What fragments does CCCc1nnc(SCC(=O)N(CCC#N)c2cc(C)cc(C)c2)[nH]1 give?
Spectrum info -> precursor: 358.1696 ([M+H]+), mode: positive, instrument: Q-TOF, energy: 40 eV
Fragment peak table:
70.0655 3
97.0763 7
121.0890 3
127.0329 14
134.0969 7
146.0967 8
156.0593 100
162.0918 2
184.0543 12
